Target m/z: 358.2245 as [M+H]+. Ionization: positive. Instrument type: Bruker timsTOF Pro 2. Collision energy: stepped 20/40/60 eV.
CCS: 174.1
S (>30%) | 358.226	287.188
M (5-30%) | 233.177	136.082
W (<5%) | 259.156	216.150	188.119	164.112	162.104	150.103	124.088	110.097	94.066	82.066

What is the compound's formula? C19H27N5O2. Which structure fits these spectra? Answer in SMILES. CC(=O)N1CC(C(=O)N2C3CCC2CN(c2cc(C)nc(C)n2)CC3)C1. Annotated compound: 1-{3-[3-(2,6-dimethylpyrimidin-4-yl)-3,9-diazabicyclo[4.2.1]nonane-9-carbonyl]azetidin-1-yl}ethan-1-one.
